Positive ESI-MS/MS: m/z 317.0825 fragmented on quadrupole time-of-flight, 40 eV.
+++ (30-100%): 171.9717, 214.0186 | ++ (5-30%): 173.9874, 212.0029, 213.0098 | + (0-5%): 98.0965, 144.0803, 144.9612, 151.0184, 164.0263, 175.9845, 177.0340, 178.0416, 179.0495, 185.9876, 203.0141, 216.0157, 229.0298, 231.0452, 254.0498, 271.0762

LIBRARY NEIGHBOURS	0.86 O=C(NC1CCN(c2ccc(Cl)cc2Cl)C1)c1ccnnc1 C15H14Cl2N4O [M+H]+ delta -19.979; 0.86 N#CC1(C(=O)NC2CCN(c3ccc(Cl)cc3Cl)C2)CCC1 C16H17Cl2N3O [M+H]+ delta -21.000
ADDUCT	[M+H]+
FORMULA	C14H18Cl2N2O2
FRAGMENTS	214.0186 C10H10Cl2N+; 212.0029 C10H8Cl2N+; 178.0416 C10H9ClN+; 173.9874 C7H6Cl2N+; 171.9717 C7H4Cl2N+
SMILES	CC(C)(O)C(=O)NC1CCN(c2ccc(Cl)cc2Cl)C1
